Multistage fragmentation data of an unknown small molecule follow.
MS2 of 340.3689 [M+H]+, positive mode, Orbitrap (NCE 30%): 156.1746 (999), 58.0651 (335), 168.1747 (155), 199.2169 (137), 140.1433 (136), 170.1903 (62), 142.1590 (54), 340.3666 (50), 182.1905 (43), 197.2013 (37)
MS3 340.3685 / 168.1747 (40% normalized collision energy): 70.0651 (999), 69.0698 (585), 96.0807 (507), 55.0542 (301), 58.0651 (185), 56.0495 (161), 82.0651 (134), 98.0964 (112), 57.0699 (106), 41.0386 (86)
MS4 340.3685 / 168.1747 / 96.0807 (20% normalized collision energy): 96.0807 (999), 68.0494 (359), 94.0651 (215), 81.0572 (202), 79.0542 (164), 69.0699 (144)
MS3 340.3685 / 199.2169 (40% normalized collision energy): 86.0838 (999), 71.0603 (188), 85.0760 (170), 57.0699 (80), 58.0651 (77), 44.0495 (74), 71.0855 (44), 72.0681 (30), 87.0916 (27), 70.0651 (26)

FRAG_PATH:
C21H46N3+, minus C10H24N2 gives C11H22N+, minus C5H12 gives C6H10N+
C21H46N3+, minus C9H19N gives C12H27N2+
FORMULA	C21H45N3
CLASS	Diazinanes
SMILES	N1(CC(CC)CCCC)CN(CC(CC)CCCC)CC(C)(N)C1
NAME	hexetidine
